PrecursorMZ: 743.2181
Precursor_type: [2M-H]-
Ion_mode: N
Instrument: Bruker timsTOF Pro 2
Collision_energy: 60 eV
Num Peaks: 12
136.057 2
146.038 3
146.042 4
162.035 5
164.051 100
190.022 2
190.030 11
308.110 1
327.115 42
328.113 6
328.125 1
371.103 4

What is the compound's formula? C19H17FN2O5. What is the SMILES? COc1ccc(CNC(=O)C2CC(=O)Nc3cc(F)ccc32)cc1C(=O)O. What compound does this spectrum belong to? 5-{[(7-fluoro-2-oxo-1,2,3,4-tetrahydroquinolin-4-yl)formamido]methyl}-2-methoxybenzoic acid.
